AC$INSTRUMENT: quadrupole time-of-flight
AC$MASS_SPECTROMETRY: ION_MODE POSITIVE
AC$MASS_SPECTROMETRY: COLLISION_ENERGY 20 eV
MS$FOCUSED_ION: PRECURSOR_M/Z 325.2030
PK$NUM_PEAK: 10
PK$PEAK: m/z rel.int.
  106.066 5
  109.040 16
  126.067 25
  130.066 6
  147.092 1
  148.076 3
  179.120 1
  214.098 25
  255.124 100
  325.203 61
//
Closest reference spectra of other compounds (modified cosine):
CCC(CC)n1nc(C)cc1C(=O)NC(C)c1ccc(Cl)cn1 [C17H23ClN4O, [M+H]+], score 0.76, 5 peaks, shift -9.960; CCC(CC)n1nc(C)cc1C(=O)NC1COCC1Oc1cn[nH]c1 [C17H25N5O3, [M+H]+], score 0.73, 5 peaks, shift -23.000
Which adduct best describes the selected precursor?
[M+H]+
Which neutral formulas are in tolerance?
C19H24N4O (+2.2 ppm), C9H22F2N10O (+3.4 ppm), C19H32S2 (+3.6 ppm), C12H29N4O4P (+9.5 ppm); 24 CHNOPSFCl formulas within 10 ppm
What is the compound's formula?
C19H24N4O
Proposed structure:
CCC(CC)n1ncc(C(=O)NC(CC#N)c2ccccc2)c1C
